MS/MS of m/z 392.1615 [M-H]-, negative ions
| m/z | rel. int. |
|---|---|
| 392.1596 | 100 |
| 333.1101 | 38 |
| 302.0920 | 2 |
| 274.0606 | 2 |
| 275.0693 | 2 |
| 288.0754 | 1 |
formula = C22H23N3O4
groups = methoxy; aniline nitrogen; benzene ring; pyrimidine; alkyne
name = Erlotinib
smiles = C#Cc1cccc(Nc2ncnc3cc(OCCOC)c(OCCOC)cc23)c1
instrument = Orbitrap ID-X
collision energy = 20% (normalized)
